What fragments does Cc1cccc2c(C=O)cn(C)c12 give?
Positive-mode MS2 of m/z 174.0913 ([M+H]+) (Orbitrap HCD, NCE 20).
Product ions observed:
131.0727=12 C9H9N+; 146.0962=100 C10H12N+; 174.0913=57 C11H12NO+
